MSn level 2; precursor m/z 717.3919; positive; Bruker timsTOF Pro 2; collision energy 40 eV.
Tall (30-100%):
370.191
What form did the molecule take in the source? [2M+Na]+
Composition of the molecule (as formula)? C19H26FN3O2
